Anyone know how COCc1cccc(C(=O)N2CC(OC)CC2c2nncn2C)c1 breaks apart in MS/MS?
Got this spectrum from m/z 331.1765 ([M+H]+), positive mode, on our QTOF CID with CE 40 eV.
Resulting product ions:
89.039 13 C7H5+
91.055 3 C7H7+
119.050 5 C8H7O+
121.065 13 C8H9O+
149.061 100 C9H9O2+
